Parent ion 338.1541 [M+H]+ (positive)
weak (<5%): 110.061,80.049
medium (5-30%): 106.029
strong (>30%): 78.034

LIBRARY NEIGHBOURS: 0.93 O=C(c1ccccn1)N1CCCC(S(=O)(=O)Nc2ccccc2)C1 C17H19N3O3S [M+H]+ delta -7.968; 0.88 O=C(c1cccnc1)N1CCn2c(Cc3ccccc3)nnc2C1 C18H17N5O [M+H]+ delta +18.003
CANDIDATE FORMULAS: C24H19NO (+0.5 ppm), C11H18F3N7O2 (-1.7 ppm), C16H23N3O3S (+2.4 ppm), C15H25ClFNO4 (+3.6 ppm), C15H26Cl2FN3 (-5.8 ppm); 47 CHNOPSFCl formulas within 10 ppm
FORMULA: C16H23N3O3S
PRECURSOR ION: C16H24N3O3S+
SMILES: O=C(c1ccccn1)N1CCCC(S(=O)(=O)NC2CCCC2)C1
INSTRUMENT: Bruker timsTOF Pro 2
COLLISION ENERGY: 60 eV
CCS: 176.1
